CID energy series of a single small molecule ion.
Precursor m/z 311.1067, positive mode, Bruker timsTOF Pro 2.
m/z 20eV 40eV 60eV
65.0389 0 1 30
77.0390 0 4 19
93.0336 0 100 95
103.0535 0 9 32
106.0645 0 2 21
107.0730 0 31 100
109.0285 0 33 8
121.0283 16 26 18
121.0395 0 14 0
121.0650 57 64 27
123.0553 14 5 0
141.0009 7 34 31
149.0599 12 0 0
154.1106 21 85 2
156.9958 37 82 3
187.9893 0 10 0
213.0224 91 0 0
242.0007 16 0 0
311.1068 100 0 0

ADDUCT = [M+H]+
FORMULA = C14H18N2O4S
SMILES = CC(c1nc(C(C)(C)C)no1)S(=O)(=O)c1ccc(O)cc1
